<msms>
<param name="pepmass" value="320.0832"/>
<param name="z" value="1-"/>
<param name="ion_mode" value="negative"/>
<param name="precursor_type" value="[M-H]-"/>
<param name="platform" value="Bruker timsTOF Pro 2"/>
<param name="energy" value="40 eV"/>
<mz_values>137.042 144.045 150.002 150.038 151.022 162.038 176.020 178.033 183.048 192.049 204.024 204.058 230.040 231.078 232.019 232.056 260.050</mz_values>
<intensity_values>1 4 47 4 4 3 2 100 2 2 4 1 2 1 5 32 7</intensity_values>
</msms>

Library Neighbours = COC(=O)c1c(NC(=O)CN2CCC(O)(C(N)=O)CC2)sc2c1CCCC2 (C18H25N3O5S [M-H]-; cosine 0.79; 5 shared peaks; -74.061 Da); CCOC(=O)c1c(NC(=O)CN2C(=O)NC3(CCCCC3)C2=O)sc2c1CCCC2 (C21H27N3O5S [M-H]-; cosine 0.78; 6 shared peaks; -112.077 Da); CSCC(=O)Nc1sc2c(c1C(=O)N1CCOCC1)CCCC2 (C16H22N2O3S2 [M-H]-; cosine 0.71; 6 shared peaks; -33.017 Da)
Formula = C13H15N5O3S
Fragments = 178.033 C9H8NOS-, 151.022 C8H7OS-, 150.002 C7H4NOS-
Groups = ester; amide; methoxy; thiophene
Smiles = COC(=O)c1c(NC(=O)Cn2cnnn2)sc2c1CCCC2
Name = methyl 2-[2-(1H-1,2,3,4-tetrazol-1-yl)acetamido]-4,5,6,7-tetrahydro-1-benzothiophene-3-carboxylate
